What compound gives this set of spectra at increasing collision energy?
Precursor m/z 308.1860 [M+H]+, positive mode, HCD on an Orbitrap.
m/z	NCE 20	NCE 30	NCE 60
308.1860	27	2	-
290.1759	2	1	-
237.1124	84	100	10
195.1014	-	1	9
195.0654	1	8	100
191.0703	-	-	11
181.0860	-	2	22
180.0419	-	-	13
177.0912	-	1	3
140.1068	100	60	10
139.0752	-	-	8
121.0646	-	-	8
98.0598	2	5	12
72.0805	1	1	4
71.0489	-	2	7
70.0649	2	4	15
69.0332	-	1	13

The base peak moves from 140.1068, C8H14NO+, at the lowest energy to 195.0654, C10H11O4+, at the highest.
Q: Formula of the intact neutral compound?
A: C17H25NO4
Q: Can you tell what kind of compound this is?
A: Organooxygen compounds / Carbonyl compounds
Q: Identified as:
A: Buflomedil
Q: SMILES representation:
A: COc1cc(OC)c(C(=O)CCCN2CCCC2)c(OC)c1
